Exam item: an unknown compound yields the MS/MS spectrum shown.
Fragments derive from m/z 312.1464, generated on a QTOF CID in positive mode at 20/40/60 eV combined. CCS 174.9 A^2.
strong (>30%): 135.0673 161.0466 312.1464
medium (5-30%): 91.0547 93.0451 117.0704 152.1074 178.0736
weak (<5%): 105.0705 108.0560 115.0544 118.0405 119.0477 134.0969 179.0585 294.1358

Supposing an [M+H]+ ion, M works out to 312.1464 - 1.0073 = 311.1391 Da.
Against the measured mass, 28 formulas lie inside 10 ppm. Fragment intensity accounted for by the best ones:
C13H18FN5O3 -0.8 ppm, 98%
C16H17N5O2 +2.9 ppm, 98%
C11H18ClN9 +5.6 ppm, 87%
C13H21N5O2S -7.9 ppm, 96%
Rather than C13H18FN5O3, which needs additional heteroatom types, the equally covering C16H17N5O2 is selected (+2.9 ppm, RDBE 11).
Annotated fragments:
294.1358 C16H16N5O+, loss of water (H2O)
178.0736 C7H8N5O+, loss of C9H10O
161.0466 C7H5N4O+, loss of C9H13NO
152.1074 C9H14NO+, loss of C7H4N4O
135.0673 C6H7N4+, loss of C10H11NO2
117.0704 C9H9+, loss of C7H9N5O2
91.0547 C7H7+, loss of C9H11N5O2; benzyl/tropylium
Interpreted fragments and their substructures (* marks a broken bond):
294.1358 *CC(Cc1ccccc1)NC(=O)Nc1nc2ccccn2n1
178.0736 *NC(=O)Nc1nc2ccccn2n1
161.0466 *C(=O)Nc1nc2ccccn2n1
152.1074 *NC(CO)Cc1ccccc1
The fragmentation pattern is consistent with O=C(Nc1nc2ccccn2n1)NC(CO)Cc1ccccc1, formula C16H17N5O2.
Be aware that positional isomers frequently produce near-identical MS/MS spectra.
